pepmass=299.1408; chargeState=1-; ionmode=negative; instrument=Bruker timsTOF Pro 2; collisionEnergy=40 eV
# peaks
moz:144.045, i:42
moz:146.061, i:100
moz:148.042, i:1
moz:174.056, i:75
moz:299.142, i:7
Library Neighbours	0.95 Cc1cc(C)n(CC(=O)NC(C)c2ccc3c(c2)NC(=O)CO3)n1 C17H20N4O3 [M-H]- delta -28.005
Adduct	[M-H]-
Candidate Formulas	C11H26Cl2N4O (-1.0 ppm), C17H20N2O3 (+2.3 ppm), C15H17FN6 (-6.0 ppm), C12H20F4N2O2 (+6.6 ppm); 32 CHNOPSFCl formulas within 10 ppm
Formula	C17H20N2O3
Smiles	O=C1COc2ccc(C(C)NC(=O)C3CC=CCC3)cc2N1
